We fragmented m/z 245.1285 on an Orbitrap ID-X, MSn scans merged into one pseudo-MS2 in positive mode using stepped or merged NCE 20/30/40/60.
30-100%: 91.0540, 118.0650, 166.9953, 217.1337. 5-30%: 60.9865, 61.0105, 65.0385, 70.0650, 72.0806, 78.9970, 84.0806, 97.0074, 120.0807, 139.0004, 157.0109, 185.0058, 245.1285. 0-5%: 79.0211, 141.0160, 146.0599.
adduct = [M+H-H2O]+
neutral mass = 262.1317
candidate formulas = C14H18N2O3 (+0.2 ppm), C7H18N8OS (-2.4 ppm), C11H19FN2O4 (-4.2 ppm); 6 CHNOPSFCl formulas within 5 ppm
formula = C14H18N2O3
fragments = 217.1337 C13H17N2O+; 120.0807 C8H10N+; 118.0650 C8H8N+; 91.0540 C7H7+; 70.0650 C4H8N+
groups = amide, alcohol, benzene ring, pyrrolidine
smiles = O=C(NCC(=O)N1CCCC1)C(O)c1ccccc1
